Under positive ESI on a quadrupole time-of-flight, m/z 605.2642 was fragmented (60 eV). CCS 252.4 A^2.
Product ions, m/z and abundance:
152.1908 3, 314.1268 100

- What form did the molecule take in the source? [2M+Na]+
- Which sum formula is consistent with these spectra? C18H17N3O
- Note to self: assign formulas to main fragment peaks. 314.1268 C18H17N3NaO+
